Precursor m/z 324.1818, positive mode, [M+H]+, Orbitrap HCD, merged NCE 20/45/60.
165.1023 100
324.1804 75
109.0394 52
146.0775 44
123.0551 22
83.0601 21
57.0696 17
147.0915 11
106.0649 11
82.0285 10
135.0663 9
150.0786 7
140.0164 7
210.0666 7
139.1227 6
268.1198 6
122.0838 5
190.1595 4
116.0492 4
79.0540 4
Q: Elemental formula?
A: C18H21N5O
Q: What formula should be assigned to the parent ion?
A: C18H22N5O+
Q: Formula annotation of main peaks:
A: 165.1023 C9H13N2O+; 150.0786 C8H10N2O+; 147.0915 C9H11N2+; 139.1227 C8H15N2+; 109.0394 C5H5N2O+; 106.0649 C7H8N+; 83.0601 C4H7N2+; 57.0696 C4H9+
Q: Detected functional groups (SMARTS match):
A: amide, benzene ring, pyrazole
Q: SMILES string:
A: Cn1cc(C(=O)Nc2cccc(-c3cn[nH]c3)c2)c(C(C)(C)C)n1
